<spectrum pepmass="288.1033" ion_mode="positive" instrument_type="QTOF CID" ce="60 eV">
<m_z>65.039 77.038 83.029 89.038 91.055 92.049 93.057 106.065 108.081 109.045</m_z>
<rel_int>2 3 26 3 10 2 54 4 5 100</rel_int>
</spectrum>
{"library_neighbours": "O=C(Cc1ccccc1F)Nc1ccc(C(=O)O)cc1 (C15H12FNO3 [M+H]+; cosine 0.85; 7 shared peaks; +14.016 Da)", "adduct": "[M+H]+", "formula": "C16H14FNO3", "fragments": "109.045 C7H6F+, 93.057 C6H7N+, 91.055 C7H7+", "groups": "carboxylic acid; amide; benzene ring; aryl fluoride", "smiles": "Cc1cc(C(=O)O)ccc1NC(=O)Cc1ccccc1F"}
